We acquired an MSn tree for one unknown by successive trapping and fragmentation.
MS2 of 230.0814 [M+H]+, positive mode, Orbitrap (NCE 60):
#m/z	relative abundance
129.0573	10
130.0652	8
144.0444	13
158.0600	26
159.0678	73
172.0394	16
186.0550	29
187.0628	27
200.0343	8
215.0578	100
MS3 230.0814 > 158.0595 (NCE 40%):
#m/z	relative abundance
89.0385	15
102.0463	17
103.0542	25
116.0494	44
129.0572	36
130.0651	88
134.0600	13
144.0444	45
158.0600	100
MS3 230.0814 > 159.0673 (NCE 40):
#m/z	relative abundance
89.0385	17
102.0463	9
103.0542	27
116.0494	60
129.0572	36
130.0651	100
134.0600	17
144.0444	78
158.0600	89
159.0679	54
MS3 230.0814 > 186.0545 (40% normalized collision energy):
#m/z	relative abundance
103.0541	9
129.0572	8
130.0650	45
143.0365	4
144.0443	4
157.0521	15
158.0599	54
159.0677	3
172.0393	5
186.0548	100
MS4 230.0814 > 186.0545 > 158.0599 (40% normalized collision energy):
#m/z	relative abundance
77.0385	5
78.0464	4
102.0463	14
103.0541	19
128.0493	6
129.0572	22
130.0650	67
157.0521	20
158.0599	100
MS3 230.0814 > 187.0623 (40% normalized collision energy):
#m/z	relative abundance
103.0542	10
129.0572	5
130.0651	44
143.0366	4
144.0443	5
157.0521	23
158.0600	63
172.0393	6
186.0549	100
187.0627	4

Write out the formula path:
C13H12NO3+ -(C3H4O2)-> C10H8NO+
C13H12NO3+ -(C2H4O)-> C11H8NO2+ -(CO)-> C10H8NO+
C13H12NO3+ -(C2H3O)-> C11H9NO2+
{"formula": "C13H11NO3", "smiles": "COc1ccc2c(OC)c3ccoc3nc2c1", "name": "Evolitrine"}
